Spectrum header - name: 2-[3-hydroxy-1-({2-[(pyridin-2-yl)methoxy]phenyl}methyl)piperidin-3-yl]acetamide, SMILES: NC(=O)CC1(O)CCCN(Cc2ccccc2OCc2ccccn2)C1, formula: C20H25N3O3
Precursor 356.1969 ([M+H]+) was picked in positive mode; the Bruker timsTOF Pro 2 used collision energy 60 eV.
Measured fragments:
78.0347 / 4
91.0549 / 4
92.0504 / 100
117.0580 / 3
130.0659 / 8
154.0661 / 27
156.0810 / 8
167.0737 / 8
168.0815 / 22
170.0973 / 35
180.0815 / 15
183.0688 / 31
196.0767 / 20
198.0921 / 25
